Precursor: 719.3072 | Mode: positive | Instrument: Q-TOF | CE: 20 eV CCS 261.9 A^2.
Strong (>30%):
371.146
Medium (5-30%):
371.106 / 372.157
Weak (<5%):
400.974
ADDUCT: [2M+Na]+
FORMULA: C20H20N4O2
